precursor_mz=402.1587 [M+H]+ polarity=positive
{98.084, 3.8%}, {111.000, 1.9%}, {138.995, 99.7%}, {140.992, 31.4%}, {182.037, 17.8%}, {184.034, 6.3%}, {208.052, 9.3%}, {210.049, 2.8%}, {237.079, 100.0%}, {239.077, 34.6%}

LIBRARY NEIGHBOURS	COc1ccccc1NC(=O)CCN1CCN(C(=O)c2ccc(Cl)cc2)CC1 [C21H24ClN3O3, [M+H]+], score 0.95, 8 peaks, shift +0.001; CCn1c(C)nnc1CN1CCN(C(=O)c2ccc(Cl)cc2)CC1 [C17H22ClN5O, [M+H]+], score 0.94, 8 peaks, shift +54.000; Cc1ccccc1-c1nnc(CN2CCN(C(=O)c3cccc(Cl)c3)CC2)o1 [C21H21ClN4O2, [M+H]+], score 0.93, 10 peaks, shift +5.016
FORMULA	C21H24ClN3O3
GROUPS	amide; methoxy; tertiary amine; benzene ring; piperazine; aryl chloride
SMILES	COc1ccccc1NC(=O)CCN1CCN(C(=O)c2ccccc2Cl)CC1
NAME	3-[4-(2-chlorobenzoyl)piperazin-1-yl]-N-(2-methoxyphenyl)propanamide
INSTRUMENT	Bruker timsTOF Pro 2
COLLISION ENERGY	40 eV
CCS	205.7
